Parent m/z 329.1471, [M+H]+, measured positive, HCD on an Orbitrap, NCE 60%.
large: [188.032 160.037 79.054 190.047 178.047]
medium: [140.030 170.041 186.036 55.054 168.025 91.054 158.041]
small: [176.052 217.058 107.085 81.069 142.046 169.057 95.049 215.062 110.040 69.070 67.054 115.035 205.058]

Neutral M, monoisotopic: 328.1399. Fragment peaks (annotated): 188.032 C8H5F3NO+, 160.037 C7H5F3N+, 79.054 C6H7+. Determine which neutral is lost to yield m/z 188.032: C8H15NO. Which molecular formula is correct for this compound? C16H19F3N2O2. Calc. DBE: 7. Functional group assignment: amide, alcohol, pyridine, pyrrolidine, trifluoromethyl. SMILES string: Cc1nc(C(F)(F)F)ccc1C(=O)N1CCC(O)C12CCCC2.
